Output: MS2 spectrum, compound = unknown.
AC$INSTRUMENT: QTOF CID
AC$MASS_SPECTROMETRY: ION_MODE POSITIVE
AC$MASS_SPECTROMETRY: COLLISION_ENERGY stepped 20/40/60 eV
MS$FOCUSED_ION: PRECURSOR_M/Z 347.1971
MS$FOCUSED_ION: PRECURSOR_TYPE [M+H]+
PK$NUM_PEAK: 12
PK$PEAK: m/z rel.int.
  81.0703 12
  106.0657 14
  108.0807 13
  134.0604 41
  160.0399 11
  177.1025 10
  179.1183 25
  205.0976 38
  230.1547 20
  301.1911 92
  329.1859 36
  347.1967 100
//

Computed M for [M+H]+: 347.1971 - 1.0073 = 346.1898
39 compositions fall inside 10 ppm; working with C19H26N2O4 (+1.6 ppm; RDBE 8).
Reading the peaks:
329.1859 C19H25N2O3+, loss of water (H2O)
301.1911 C18H25N2O2+, loss of formic acid (or H2O + CO) (CH2O2)
205.0976 C11H13N2O2+, loss of C8H14O2
179.1183 C10H15N2O+, loss of C9H12O3
134.0604 C8H8NO+, loss of C11H19NO3
Assign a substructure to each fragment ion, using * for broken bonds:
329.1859 *C(=O)C1(CC(=O)Nc2ccc(C(=O)NCC)cc2C)CCCCC1
301.1911 *C1(CC(=O)Nc2ccc(C(=O)NCC)cc2C)CCCCC1
205.0976 *C(=O)Nc1ccc(C(=O)NCC)cc1C
179.1183 *Nc1ccc(C(=O)NCC)cc1C
Our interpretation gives 1-({[4-(ethylcarbamoyl)-2-methylphenyl]carbamoyl}methyl)cyclohexane-1-carboxylic acid (C19H26N2O4): CCNC(=O)c1ccc(NC(=O)CC2(C(=O)O)CCCCC2)c(C)c1
